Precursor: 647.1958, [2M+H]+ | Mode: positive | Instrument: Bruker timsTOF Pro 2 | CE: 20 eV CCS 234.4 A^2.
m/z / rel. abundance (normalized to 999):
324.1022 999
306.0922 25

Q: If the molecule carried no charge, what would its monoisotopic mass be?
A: 323.0940
Q: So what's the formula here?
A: C14H17N3O4S
